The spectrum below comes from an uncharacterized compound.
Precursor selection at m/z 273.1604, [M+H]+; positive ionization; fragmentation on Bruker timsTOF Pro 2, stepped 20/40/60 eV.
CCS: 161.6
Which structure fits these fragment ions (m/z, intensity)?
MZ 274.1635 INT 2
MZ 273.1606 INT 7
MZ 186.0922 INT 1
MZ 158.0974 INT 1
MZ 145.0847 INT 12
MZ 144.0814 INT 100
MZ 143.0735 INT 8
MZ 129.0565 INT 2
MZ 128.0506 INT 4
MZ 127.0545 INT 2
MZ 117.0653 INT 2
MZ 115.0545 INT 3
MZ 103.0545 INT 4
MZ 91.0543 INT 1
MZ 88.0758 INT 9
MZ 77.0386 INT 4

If [M+H]+ is correct, the neutral compound is 273.1604 - 1.0073 = 272.1531 Da.
The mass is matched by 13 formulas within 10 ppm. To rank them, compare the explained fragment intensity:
C9H17FN8O +8.0 ppm, 89%
C7H22FN6O2P +2.0 ppm, 86%
C16H20N2O2 +2.4 ppm, 86%
C13H21FN2O3 -1.8 ppm, 12%
Parsimony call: C16H20N2O2 (+2.4 ppm, RDBE 8) beats C9H17FN8O, which covers the fragments equally but needs more heteroatom kinds.
The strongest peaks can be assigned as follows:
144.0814 C10H10N+, loss of C6H11NO2
143.0735 C10H9N+, loss of C6H12NO2
128.0506 C9H6N+, loss of C7H15NO2
88.0758 C4H10NO+, loss of C12H11NO
77.0386 C6H5+, loss of C10H16N2O2; phenyl
Substructure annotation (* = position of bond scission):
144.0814 *Cc1cn(C)c2ccccc12
143.0735 *Cc1cn(C)c2ccccc12
128.0506 *c1cn(C)c2ccccc12
88.0758 *N1CCOCC1
Output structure Cn1cc(CCC(=O)N2CCOCC2)c2ccccc21, formula C16H20N2O2.
